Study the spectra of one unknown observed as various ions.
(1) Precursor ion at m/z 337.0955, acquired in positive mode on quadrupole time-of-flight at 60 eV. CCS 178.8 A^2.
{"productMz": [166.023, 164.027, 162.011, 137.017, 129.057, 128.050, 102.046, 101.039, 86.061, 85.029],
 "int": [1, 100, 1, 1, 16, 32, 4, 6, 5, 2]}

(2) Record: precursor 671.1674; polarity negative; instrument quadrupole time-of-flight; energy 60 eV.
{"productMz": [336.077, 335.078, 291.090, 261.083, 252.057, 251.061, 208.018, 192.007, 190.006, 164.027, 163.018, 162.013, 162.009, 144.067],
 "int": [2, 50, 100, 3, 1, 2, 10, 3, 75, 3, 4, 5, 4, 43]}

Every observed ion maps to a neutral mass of 336.0882 from 337.0955 as [M+H]+, 336.0873 from 671.1674 as [2M-H]-.
- What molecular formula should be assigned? C16H17ClN2O4
- MS2 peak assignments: from the [M+H]+ precursor, 164.027 C9H7ClN+, 129.057 C9H7N+, 128.050 C9H6N+, 101.039 C8H5+, 86.061 C4H8NO+
- Can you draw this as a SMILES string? O=C(O)CC1CN(C(=O)Cc2c[nH]c3cc(Cl)ccc23)CCO1
